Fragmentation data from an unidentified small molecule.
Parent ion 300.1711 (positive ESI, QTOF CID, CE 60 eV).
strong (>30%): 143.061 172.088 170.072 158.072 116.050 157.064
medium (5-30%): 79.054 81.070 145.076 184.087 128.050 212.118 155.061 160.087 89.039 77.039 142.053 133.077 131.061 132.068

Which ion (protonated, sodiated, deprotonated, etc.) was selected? [M+H]+. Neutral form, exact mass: 299.1634. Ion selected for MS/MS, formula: C17H22N3O2+. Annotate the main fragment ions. 184.087 C11H10N3+; 172.088 C10H10N3+; 170.072 C10H8N3+; 158.072 C9H8N3+; 145.076 C9H9N2+; 143.061 C9H7N2+; 81.070 C6H9+; 79.054 C6H7+. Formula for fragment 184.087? C11H10N3+. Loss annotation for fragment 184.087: C6H12O2. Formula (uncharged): C17H21N3O2. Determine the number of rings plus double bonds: 9. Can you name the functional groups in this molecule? ester, methoxy, aniline nitrogen, benzene ring, piperidine, pyrimidine. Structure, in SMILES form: COC(=O)CC1CCCCN1c1ncnc2cccc(C)c12.
